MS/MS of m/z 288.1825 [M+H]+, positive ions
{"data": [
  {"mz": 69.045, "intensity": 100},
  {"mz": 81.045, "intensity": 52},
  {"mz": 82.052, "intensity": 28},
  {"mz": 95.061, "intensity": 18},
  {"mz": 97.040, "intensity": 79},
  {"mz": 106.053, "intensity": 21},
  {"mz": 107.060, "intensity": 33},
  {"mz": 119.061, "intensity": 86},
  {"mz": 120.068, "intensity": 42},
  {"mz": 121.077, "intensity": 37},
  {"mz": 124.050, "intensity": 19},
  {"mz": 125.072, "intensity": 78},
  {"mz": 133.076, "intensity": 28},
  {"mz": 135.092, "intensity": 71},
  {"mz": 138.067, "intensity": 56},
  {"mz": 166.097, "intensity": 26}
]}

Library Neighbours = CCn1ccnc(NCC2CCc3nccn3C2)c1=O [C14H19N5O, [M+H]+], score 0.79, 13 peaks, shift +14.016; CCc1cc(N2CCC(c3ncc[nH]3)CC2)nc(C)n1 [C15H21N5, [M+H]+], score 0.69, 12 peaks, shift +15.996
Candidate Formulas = C15H21N5O (+2.1 ppm), C13H26N3O2P (-3.6 ppm), C15H29NS2 (+3.8 ppm), C12H25N5OS (-9.6 ppm); 10 CHNOPSFCl formulas within 10 ppm
Formula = C15H21N5O
Fragments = 138.067 C6H8N3O+; 135.092 C8H11N2+; 125.072 C6H9N2O+; 120.068 C7H8N2+; 119.061 C7H7N2+; 97.040 C4H5N2O+; 81.045 C4H5N2+; 69.045 C3H5N2+
Smiles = CCn1ccnc(N(C)CC2CCc3nccn3C2)c1=O
Instrument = Bruker timsTOF Pro 2
Collision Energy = 60 eV
Ccs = 165.8
